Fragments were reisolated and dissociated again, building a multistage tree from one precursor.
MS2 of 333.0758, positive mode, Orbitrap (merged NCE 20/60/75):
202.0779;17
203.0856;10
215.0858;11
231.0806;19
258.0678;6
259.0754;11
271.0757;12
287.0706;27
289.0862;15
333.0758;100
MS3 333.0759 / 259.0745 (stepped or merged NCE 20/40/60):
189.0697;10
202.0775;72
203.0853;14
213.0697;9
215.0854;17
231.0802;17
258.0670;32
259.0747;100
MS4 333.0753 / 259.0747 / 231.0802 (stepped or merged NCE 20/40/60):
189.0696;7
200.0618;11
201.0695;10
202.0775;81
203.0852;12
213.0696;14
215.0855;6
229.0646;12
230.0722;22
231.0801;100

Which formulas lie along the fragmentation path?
C20H13O5+, minus C2H2O3 gives C18H11O2+, minus CO gives C17H11O+
Precursor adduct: [M+H]+
Q: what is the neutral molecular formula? C20H12O5
Elucidated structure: O=C1OC2(c3ccc(O)cc3Oc3cc(O)ccc32)c2ccccc21
Identify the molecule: fluorescein
